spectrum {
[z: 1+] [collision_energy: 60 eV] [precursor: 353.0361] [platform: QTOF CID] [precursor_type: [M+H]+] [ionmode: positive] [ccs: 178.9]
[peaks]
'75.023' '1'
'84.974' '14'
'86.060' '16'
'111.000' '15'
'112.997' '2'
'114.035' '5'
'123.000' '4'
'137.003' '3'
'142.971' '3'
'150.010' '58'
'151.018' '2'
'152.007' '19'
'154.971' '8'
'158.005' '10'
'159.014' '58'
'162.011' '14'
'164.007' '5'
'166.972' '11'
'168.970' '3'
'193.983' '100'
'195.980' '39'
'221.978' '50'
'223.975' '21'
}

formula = C15H13ClN2O4S
rdbe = 10
smiles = O=C(O)C1COCCN1C(=O)c1csc(-c2cccc(Cl)c2)n1
